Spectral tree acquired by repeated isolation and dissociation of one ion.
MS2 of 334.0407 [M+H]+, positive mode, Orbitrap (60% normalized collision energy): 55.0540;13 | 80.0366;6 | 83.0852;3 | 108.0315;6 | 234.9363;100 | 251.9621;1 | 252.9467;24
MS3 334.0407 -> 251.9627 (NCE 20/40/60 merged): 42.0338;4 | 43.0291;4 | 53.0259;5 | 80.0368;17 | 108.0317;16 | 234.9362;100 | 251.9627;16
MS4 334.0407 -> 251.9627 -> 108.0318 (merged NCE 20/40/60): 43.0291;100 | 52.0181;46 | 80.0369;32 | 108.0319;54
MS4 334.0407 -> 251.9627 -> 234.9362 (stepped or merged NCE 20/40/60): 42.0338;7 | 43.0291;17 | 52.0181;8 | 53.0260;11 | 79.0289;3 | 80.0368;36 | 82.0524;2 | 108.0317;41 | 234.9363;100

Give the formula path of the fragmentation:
C11H17IN3O+ -(C6H10)-> C5H7IN3O+ -(H3IN)-> C5H4N2O+
C11H17IN3O+ -(C6H10)-> C5H7IN3O+ -(H3N)-> C5H4IN2O+
Which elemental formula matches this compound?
C11H16IN3O
Structure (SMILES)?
Cn1cc(I)c(C(=O)NC2CCCCC2)n1
